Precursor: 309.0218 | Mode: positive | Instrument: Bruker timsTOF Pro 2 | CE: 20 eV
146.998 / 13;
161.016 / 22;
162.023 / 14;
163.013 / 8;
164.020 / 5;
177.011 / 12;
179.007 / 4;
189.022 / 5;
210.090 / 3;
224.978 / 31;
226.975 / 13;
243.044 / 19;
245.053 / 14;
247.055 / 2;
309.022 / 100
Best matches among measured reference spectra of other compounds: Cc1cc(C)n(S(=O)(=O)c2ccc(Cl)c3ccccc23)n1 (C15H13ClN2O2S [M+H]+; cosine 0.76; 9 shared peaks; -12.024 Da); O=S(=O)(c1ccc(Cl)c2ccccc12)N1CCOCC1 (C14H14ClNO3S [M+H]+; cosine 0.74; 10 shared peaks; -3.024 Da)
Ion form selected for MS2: [M+H]+
Molecular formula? C12H9ClN4O2S
For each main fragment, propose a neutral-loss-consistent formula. 245.053 C11H9N4OS+, 146.998 C2H3N4O2S+
Contained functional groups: sulfonamide, benzene ring, aryl chloride
2D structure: O=S(=O)(Nc1nnc[nH]1)c1ccc(Cl)c2ccccc12
